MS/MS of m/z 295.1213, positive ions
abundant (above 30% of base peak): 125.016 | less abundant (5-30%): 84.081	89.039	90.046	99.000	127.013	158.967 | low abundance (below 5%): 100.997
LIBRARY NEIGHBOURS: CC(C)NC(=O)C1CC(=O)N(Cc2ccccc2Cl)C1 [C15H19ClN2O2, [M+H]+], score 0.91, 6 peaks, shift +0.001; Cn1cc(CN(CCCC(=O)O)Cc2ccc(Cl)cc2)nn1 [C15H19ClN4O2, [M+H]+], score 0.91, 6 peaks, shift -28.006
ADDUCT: [M+H]+
NEUTRAL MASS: 294.1135
FORMULA: C15H19ClN2O2
NAME: N-{1-[2-(3-chlorophenyl)acetyl]piperidin-4-yl}acetamide
SMILES: CC(=O)NC1CCN(C(=O)Cc2cccc(Cl)c2)CC1
INSTRUMENT: Bruker timsTOF Pro 2
COLLISION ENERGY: 60 eV
CCS: 167.3
